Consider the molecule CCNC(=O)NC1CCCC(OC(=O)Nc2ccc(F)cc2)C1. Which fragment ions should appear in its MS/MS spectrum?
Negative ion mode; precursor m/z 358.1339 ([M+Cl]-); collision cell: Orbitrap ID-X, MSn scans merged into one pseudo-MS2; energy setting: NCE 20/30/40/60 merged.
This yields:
**above 30% of base peak** 114.0924 [C6H12NO-],185.1291 [C9H17N2O2-]
**5-30%** 41.9984 [CNO-],57.0345 [C3H5O-],95.0502 [C6H7O-],112.0769 [C6H10NO-],322.1577 [C16H21FN3O3-],358.1341
